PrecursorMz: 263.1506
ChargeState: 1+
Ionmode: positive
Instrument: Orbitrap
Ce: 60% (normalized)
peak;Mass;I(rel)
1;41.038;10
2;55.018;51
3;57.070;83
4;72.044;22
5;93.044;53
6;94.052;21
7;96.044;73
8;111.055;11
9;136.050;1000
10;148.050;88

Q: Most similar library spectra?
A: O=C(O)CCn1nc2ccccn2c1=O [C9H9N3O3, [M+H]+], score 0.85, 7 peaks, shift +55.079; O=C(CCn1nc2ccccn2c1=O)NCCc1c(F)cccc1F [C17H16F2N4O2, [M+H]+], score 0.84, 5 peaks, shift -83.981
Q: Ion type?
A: [M+H]+
Q: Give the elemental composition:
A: C13H18N4O2
Q: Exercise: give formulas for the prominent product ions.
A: 148.050 C7H6N3O+, 136.050 C6H6N3O+, 96.044 C5H6NO+, 57.070 C4H9+, 55.018 C3H3O+
Q: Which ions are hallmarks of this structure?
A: 57.070 = butyl cation
Q: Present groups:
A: amide, pyridine
Q: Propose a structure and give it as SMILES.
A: CC(C)(C)NC(=O)CCn1nc2ccccn2c1=O
